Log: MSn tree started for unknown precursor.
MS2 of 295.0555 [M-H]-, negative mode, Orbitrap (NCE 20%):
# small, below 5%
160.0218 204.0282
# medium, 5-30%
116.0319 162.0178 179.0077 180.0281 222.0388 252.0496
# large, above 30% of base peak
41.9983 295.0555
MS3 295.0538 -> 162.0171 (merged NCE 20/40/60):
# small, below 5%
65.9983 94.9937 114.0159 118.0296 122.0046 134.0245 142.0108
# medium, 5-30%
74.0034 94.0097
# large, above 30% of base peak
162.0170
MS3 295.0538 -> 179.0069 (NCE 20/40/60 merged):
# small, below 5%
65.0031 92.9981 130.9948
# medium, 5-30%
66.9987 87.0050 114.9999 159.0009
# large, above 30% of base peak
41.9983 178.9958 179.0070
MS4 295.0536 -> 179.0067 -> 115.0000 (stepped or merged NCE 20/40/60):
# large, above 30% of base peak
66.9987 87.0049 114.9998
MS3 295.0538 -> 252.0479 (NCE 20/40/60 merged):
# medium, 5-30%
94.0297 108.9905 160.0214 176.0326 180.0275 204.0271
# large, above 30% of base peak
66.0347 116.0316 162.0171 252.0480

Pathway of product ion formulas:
C10H10F3N2O5- -(C5H8O3)-> C5H2F3N2O2-
C10H10F3N2O5- -(CHNO)-> C9H9F3NO4-
Which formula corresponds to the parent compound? C10H11F3N2O5. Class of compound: Pyrimidine nucleosides / Pyrimidine 2-deoxyribonucleosides. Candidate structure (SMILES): FC(F)(F)c1cn(C2CC(O)C(CO)O2)c(=O)[nH]c1=O. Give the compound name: Trifluridine.
